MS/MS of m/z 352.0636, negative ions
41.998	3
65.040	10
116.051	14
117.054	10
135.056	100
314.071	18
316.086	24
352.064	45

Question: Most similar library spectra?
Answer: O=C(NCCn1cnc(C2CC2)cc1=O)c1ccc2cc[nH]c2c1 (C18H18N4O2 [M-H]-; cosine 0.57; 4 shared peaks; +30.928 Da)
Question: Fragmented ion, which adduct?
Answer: [M+Cl]-
Question: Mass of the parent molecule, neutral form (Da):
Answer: 317.0931
Question: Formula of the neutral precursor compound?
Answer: C16H16ClN3O2
Question: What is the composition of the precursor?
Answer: C16H16Cl2N3O2-
Question: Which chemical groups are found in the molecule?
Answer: amide, benzene ring, pyrimidine, aryl chloride
Question: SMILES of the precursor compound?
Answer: O=C(NCCn1cnc(C2CC2)cc1=O)c1ccc(Cl)cc1
Question: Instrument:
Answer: Orbitrap ID-X, MSn scans merged into one pseudo-MS2
Question: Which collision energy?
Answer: stepped or merged NCE 15/20/40/60
